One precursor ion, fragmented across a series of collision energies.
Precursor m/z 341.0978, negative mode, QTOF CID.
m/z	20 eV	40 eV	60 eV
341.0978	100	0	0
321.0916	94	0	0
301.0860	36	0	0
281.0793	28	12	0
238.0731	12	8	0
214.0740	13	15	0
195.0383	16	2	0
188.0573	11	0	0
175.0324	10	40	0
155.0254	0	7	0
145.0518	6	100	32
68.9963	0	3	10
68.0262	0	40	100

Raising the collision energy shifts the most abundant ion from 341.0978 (C13H12F3N6O2-) to 68.0262 (C2H2N3-).
- How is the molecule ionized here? [M-H]-
- Assign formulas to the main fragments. 321.0916 C13H11F2N6O2-, 301.0860 C13H10FN6O2-, 281.0793 C13H9N6O2-, 195.0383 C6H6F3N2O2-, 188.0573 C8H6N5O-, 175.0324 C6H5F2N2O2-, 145.0518 C7H5N4-, 68.0262 C2H2N3-
- Molecular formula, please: C13H13F3N6O2
- Translate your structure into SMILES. O=C(NC(C)C(=O)NCC(F)(F)F)c1ccnc(-n2cncn2)c1
- What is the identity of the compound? 2-{[2-(1H-1,2,4-triazol-1-yl)pyridin-4-yl]formamido}-N-(2,2,2-trifluoroethyl)propanamide
